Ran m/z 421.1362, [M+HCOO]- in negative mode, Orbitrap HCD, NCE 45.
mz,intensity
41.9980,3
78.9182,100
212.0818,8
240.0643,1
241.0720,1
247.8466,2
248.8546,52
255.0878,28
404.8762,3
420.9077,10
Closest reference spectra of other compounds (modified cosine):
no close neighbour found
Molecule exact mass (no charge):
376.1383
Which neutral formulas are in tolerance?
C15H22F2N4O3S (-0.2 ppm), C17H20N4O6 (-0.8 ppm), C14H29FO6S2 (-2.6 ppm), C19H30Cl2OS (-3.8 ppm), C18H16N8O2 (-4.3 ppm); 52 CHNOPSFCl formulas within 5 ppm
Composition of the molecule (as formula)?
C17H20N4O6
